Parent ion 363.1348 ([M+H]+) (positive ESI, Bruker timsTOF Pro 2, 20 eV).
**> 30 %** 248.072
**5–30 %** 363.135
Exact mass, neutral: 362.1267
Formula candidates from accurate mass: C11H27N2O7PS (-0.4 ppm), C21H18N2O4 (+2.4 ppm), C13H23Cl2F3N4 (+6.5 ppm), C11H19ClF4N6O (+8.3 ppm); 105 CHNOPSFCl formulas within 10 ppm
Top-ranked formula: C21H18N2O4
Write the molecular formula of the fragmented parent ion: C21H19N2O4+
Label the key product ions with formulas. 248.072 C16H10NO2+
DBE: 14
Proposed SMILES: O=C(O)C1CCN(C(=O)c2ccccc2-c2ncc(-c3ccccc3)o2)C1
